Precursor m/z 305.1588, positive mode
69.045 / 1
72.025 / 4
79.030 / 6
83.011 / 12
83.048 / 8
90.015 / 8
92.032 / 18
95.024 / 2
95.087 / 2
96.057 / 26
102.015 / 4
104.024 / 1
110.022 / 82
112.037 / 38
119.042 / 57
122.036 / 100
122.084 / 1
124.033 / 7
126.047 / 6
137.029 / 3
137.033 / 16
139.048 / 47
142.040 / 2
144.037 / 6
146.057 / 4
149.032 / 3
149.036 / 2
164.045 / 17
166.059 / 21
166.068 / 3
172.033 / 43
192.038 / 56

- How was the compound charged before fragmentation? [M+H]+
- Neutral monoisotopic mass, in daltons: 304.1511
- Formulas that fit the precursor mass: C13H19F3N4O (+1.4 ppm), C9H21N8O2P (-3.2 ppm), C11H24N6S2 (+3.7 ppm), C12H24ClF3N2O (-4.6 ppm), C18H24O2S (+6.0 ppm); 23 CHNOPSFCl formulas within 10 ppm
- Proposed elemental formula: C13H19F3N4O
- SMILES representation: CC1(CNC(=O)Nc2cnn(CC(F)(F)F)c2)CCCC1
- Chemical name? 3-[(1-methylcyclopentyl)methyl]-1-[1-(2,2,2-trifluoroethyl)-1H-pyrazol-4-yl]urea
- MS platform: Bruker timsTOF Pro 2
- CE: 60 eV
- Collision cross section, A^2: 169.8
